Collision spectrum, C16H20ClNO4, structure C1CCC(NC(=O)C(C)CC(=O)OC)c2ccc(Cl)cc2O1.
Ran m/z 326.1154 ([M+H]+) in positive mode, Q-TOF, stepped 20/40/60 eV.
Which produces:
masses <- c(181.042, 125.016, 146.074, 129.055, 145.065, 141.010, 117.070, 153.047, 114.056, 115.055, 127.055)
heights <- c(100, 35, 35, 18, 14, 11, 6, 4, 3, 3, 3)
label <- c("C10H10ClO+", "C7H6Cl+", NA, "C6H9O3+", "C10H9O+", "C7H6ClO+", "C9H9+", "C9H10Cl+", "C5H8NO2+", "C9H7+", "C10H7+")
CCS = 175.9
